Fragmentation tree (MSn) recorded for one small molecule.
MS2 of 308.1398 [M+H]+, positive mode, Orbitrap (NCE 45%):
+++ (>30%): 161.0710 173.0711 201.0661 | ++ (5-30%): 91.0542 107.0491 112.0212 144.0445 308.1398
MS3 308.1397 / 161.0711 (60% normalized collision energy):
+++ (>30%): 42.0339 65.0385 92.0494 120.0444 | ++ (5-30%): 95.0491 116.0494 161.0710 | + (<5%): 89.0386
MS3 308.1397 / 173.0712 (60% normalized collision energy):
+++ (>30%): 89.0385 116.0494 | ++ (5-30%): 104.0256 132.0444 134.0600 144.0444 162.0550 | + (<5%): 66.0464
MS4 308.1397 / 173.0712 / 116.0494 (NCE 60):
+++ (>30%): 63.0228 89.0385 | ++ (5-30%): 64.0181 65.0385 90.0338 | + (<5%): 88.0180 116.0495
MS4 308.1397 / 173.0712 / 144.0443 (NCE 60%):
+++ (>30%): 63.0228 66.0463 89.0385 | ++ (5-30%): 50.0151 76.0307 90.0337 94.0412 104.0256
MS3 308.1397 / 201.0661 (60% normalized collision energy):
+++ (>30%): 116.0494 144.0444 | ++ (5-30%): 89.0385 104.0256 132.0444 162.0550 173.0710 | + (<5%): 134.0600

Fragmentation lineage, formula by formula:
C18H18N3O2+, minus C9H9NO gives C9H9N2O+
C18H18N3O2+, minus C8H9NO gives C10H9N2O+, minus C2H3NO gives C8H6N+
C18H18N3O2+, minus C8H9NO gives C10H9N2O+, minus CH3N gives C9H6NO+
C18H18N3O2+, minus C7H9N gives C11H9N2O2+
Which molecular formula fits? C18H17N3O2
Q: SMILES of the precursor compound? c1ccccc1CNC(=O)COc1nc(C)nc2ccccc12
